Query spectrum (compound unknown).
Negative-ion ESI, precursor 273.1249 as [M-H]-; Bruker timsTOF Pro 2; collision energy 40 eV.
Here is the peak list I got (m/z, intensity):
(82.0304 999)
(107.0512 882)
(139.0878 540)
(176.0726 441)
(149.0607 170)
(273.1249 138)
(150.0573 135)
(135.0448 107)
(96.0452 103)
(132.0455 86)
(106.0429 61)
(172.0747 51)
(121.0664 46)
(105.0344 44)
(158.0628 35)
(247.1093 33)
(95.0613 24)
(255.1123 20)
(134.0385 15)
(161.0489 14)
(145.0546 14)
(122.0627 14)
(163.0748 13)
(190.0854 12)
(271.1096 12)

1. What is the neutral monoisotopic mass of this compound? 274.1317
2. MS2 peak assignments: 176.0726 C10H10NO2-, 149.0607 C9H9O2-, 139.0878 C7H11N2O-, 107.0512 C7H7O-, 82.0304 C4H4NO-
3. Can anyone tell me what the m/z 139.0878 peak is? C7H11N2O-
4. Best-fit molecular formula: C15H18N2O3
5. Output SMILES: Cc1ccc(O)c(C(=O)N2CCN3C(=O)CCC3C2)c1
6. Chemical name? 2-(2-hydroxy-5-methylbenzoyl)-octahydropyrrolo[1,2-a]pyrazin-6-one
